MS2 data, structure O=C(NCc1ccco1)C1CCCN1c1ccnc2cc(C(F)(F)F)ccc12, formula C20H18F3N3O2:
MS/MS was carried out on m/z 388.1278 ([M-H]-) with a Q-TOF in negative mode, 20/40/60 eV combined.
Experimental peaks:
strong (>30%): 388.128 [C20H17F3N3O2-] 196.038 [C10H5F3N-] 265.096 [C14H12F3N2-] 237.064 [C12H8F3N2-]
medium (5-30%): 263.044 [C13H6F3N2O-] 210.054 [C11H7F3N-] 291.075 [C15H10F3N2O-] 222.041 [C11H5F3N2-] 211.049 [C10H6F3N2-] 235.049 [C12H6F3N2-] 360.097 [C18H13F3N3O2-]
weak (<5%): 164.071 [C9H10NO2-] 96.045 [C5H6NO-] 293.090 263.080 [C14H10F3N2-] 94.030 [C5H4NO-]
